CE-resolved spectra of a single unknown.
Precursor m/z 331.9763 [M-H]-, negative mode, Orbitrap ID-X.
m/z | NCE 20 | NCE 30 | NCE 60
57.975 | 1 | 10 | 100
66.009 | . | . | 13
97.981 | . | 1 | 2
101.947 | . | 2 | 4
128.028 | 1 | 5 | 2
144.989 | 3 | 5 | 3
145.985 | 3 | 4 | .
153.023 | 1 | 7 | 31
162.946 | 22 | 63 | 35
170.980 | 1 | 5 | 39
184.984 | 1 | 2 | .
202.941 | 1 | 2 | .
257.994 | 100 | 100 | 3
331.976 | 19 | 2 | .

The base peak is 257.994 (C7H8N5S3-) when the collision energy is low and 57.975 (CNS-) when it is high.
Formula: C9H11N5OS4
Smiles: C(=O)(CSc1nc(SC)ns1)Nc1nnc(CC)s1
